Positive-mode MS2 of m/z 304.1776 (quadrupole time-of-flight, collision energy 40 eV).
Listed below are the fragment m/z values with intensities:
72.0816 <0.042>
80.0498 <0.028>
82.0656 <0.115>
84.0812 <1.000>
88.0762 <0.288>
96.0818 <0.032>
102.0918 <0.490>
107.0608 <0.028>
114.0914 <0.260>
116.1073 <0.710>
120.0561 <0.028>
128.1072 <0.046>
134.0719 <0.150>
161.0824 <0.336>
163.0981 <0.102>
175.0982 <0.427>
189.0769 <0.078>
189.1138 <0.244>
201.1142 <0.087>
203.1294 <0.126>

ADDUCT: [M+H]+
PRECURSOR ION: C15H22N5O2+
FORMULA: C15H21N5O2
GROUPS: lactam, methoxy, pyrazole
SMILES: COCCN1CCCN(c2nccn3nc(C)cc23)CC1=O
